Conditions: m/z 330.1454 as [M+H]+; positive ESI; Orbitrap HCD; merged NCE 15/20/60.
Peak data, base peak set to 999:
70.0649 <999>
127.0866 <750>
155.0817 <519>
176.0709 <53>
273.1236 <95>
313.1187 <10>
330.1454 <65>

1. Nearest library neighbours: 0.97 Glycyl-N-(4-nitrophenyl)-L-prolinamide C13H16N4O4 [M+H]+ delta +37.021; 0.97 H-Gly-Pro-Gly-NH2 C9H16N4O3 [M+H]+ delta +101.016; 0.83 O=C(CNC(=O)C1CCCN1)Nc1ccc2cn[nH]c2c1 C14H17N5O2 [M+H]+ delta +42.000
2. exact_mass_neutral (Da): 329.1376
3. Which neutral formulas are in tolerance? C17H19N3O4 (+1.7 ppm), C14H26ClF2NOS (-3.2 ppm), C15H24NO5P (-3.3 ppm), C14H23ClF3NO2 (+3.6 ppm); 22 CHNOPSFCl formulas within 5 ppm
4. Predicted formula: C17H19N3O4
5. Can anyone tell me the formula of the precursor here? C17H20N3O4+
6. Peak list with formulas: 273.1236 C15H17N2O3+; 176.0709 C10H10NO2+; 155.0817 C7H11N2O2+; 127.0866 C6H11N2O+; 70.0649 C4H8N+
7. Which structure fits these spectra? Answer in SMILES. Cc1cc(=O)oc2cc(NC(=O)C3CCCN3C(=O)CN)ccc12
